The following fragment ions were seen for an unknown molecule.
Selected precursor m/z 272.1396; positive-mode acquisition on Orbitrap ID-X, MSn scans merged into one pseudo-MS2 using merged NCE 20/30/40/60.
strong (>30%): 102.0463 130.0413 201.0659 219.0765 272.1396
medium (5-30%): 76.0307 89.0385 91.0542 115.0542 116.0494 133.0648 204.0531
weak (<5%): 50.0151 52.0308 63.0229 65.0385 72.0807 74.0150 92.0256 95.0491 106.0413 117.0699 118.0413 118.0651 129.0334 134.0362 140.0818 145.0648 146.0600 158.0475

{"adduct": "[M+H]+", "formula": "C15H17N3O2", "smiles": "COc1ccccc1-c1cc(C(=O)N2CC(C)C2)[nH]n1"}
